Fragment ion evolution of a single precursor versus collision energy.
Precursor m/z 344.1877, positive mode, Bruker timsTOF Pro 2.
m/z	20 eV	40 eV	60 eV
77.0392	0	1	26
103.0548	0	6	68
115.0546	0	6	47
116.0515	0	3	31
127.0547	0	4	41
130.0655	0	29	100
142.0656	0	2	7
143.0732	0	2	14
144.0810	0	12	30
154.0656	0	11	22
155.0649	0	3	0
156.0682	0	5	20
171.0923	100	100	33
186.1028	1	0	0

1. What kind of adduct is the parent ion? [M+H]+
2. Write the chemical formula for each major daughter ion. 171.0923 C11H11N2+, 156.0682 C10H8N2+, 154.0656 C11H8N+, 77.0392 C6H5+
3. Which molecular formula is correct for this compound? C21H21N5
4. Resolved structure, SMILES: Cn1cc(CNCc2cc(-c3ccccc3)[nH]n2)c(-c2ccccc2)n1
